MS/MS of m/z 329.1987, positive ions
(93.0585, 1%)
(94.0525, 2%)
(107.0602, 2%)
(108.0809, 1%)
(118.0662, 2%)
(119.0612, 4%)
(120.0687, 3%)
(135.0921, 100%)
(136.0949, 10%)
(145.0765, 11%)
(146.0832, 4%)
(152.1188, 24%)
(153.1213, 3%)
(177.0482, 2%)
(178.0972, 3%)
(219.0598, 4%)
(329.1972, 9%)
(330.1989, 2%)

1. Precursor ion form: [M+H]+
2. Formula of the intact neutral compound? C18H24N4O2
3. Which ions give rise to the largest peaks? 178.0972 C9H12N3O+; 152.1188 C8H14N3+; 145.0765 C9H9N2+; 135.0921 C8H11N2+; 119.0612 C7H7N2+
4. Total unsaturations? 9
5. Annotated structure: CCCOc1cccc(NC(=O)NCc2cn3c(n2)CCCC3)c1
6. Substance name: 3-({5H,6H,7H,8H-imidazo[1,2-a]pyridin-2-yl}methyl)-1-(3-propoxyphenyl)urea
7. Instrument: Bruker timsTOF Pro 2
8. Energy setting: 20/40/60 eV combined
9. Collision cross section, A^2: 191.6
